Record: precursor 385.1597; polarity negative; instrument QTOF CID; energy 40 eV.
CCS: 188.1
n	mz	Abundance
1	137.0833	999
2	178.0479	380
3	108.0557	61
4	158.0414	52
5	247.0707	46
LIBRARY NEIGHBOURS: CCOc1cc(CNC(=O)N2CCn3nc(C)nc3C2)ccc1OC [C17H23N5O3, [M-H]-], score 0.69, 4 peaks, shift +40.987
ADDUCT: [M-H]-
CANDIDATE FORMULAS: C19H20F2N6O (+0.8 ppm), C11H27N6O7P (-2.3 ppm), C17H25F2N4O2P (-3.5 ppm), C17H32ClFO4S (-6.2 ppm); 100 CHNOPSFCl formulas within 10 ppm
FORMULA: C19H20F2N6O
PRECURSOR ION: C19H19F2N6O-
FRAGMENTS: 247.0707 C13H9F2N2O-; 178.0479 C10H6F2N-; 137.0833 C6H9N4-; 108.0557 C5H6N3-
SMILES: Cc1nn(-c2ccc(F)cc2F)c(C)c1CC(=O)NCCNc1ncccn1
